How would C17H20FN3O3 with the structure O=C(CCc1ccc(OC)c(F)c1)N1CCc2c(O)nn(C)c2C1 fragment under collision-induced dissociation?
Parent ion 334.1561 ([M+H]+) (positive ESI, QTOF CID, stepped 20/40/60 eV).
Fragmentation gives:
+++, >30%: 125.0713 [C6H9N2O+],139.0558 [C8H8FO+],154.0981,334.1567 [C17H21FN3O3+]. ++, 5-30%: 137.0714 [C7H9N2O+],152.0822 [C7H10N3O+]. +, <5%: 77.0385 [C6H5+],82.0651 [C5H8N+],96.0430 [C5H6NO+],105.0338 [C7H5O+],124.0632 [C6H8N2O+],194.0925 [C9H12N3O2+].
CCS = 165.9
